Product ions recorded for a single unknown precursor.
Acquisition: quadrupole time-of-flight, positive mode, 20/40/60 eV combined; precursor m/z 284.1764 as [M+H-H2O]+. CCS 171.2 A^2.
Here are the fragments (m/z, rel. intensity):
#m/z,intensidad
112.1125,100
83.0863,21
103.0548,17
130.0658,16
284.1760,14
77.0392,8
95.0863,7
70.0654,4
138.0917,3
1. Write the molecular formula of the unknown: C17H23N3O2
2. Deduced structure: CC(NC(=O)N1CCCC(C)(O)CC1)c1cccc(C#N)c1
3. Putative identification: N-[1-(3-cyanophenyl)ethyl]-4-hydroxy-4-methylazepane-1-carboxamide
